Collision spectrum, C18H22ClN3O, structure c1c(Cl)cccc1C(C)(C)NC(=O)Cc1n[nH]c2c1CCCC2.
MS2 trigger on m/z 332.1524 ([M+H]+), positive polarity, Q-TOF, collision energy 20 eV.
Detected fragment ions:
# abundant, > 30 %
180.1143
# less abundant, 5–30 %
135.0924 [C8H11N2+],153.0473 [C9H10Cl+],163.0875
# low abundance, ≤ 5 %
332.1526 [C18H23ClN3O+]
CCS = 185.7
